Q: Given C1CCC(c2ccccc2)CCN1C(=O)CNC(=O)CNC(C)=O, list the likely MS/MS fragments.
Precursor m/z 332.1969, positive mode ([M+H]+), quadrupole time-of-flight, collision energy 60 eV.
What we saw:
83.061  0.03 "C4H7N2+", 91.055  0.69 "C7H7+", 98.098  0.11 "C6H12N+", 100.040  0.06 "C4H6NO2+", 105.070  0.22 "C8H9+", 115.055  0.07 "C9H7+", 116.061  0.04 "C9H8+", 117.071  0.43 "C9H9+", 129.071  0.07 "C10H9+", 131.086  0.35 "C10H11+", 145.102  0.05 "C11H13+", 176.144  1.00 "C12H18N+".
